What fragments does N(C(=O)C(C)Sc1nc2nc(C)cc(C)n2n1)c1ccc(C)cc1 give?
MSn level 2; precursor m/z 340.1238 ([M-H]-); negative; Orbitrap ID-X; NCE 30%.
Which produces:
strong (>30%): 252.1245 179.0389 [C7H7N4S-] 178.0310
medium (5-30%): 147.0668
